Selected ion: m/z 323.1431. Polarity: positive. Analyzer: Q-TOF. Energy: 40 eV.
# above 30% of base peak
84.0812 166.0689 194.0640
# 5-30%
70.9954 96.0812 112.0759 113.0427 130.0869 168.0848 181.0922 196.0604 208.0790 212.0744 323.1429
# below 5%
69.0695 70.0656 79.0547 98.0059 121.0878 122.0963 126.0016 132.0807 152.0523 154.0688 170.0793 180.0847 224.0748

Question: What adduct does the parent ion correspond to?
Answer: [M+H]+
Question: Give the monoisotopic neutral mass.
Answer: 322.1351
Question: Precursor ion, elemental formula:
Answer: C16H23N2O3S+
Question: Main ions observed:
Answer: 194.0640 C10H12NOS+, 166.0689 C9H12NS+, 84.0812 C5H10N+
Question: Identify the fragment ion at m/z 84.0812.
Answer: C5H10N+
Question: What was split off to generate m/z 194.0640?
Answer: C6H11NO2
Question: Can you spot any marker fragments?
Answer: 70.0656 = pyrrolinium (proline/pyrrolidine immonium)
Question: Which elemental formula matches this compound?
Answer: C16H22N2O3S
Question: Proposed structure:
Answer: Cc1nc(C2CCCC2)sc1C(=O)OCC(=O)N1CCCC1
